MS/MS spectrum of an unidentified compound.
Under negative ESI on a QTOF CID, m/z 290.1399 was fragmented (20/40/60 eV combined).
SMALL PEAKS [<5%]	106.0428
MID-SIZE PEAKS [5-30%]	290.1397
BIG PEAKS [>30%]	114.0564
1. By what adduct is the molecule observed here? [M-H]-
2. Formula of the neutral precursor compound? C16H21NO4
3. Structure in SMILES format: COc1ccc(CCCC(=O)N2CCCC2C(=O)O)cc1
4. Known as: (2R)-1-[4-(4-methoxyphenyl)butanoyl]pyrrolidine-2-carboxylic acid
